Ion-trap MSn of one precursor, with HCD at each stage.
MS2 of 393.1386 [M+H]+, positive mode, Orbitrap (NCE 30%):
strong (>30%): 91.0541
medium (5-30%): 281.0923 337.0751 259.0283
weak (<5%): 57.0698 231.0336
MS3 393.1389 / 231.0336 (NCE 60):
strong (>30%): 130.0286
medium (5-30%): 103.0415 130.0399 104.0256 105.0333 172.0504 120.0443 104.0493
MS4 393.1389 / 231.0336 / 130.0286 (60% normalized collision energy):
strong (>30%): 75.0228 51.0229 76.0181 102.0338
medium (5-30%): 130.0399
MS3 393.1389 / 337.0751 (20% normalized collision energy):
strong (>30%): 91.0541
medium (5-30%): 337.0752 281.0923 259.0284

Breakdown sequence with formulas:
C21H21N4O2S+, minus C11H14O gives C10H7N4OS+, minus C2H3N3S gives C8H4NO+
C21H21N4O2S+, minus C4H8 gives C17H13N4O2S+
Q: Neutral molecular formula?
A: C21H20N4O2S
Q: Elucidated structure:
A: CCC(C)Sc1nnc(-c2nn(Cc3ccccc3)c(=O)c3ccccc23)o1
Q: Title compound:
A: 2-benzyl-4-[5-(butan-2-ylsulfanyl)-1,3,4-oxadiazol-2-yl]-1,2-dihydrophthalazin-1-one
